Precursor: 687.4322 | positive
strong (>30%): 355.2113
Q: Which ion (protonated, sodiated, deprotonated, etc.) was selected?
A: [2M+Na]+
Q: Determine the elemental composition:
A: C18H28N4O2
Q: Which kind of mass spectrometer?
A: Bruker timsTOF Pro 2
Q: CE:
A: 40 eV
Q: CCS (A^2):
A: 273.1
